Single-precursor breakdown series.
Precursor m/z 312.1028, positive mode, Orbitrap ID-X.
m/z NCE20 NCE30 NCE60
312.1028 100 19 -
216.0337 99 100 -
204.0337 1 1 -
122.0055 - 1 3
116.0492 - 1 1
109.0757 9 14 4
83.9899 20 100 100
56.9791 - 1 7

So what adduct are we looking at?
[M+H]+
Note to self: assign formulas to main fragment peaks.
216.0337 C9H6N5S+, 109.0757 C6H9N2+
Suggest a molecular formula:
C14H13N7S
Proposed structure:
Cc1cc(C)n(Cc2nnc3sc(-c4ccncc4)nn23)n1
